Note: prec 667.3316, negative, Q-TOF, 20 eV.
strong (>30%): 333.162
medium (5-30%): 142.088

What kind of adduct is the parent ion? [2M-H]-. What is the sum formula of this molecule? C18H23FN2O3. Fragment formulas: 333.162 C18H22FN2O3-; 142.088 C7H12NO2-. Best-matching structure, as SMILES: CC1CN(C(=O)NC2CCCc3c(F)cccc32)CCC1C(=O)O. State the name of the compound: 1-[(5-fluoro-1,2,3,4-tetrahydronaphthalen-1-yl)carbamoyl]-3-methylpiperidine-4-carboxylic acid.
